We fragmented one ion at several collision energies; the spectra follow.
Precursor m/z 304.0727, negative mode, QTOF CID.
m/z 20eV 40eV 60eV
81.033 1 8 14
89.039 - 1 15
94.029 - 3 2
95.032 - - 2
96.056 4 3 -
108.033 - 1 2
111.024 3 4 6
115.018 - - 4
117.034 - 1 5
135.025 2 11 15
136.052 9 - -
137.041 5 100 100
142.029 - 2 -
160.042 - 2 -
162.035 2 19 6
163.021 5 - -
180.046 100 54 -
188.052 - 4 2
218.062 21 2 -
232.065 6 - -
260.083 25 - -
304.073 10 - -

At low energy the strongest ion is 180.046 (C9H7FNO2-), but at high energy 137.041 (C8H6FO-) outgrows it.
Which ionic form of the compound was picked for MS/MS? [M-H]-. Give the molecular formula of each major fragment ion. 260.083 C13H11FN3O2-, 180.046 C9H7FNO2-, 162.035 C9H5FNO-, 137.041 C8H6FO-, 135.025 C8H4FO-, 89.039 C7H5-. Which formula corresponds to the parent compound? C14H12FN3O4. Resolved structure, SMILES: O=C(O)Cn1ccc(NC(=O)C2Cc3cccc(F)c3O2)n1.
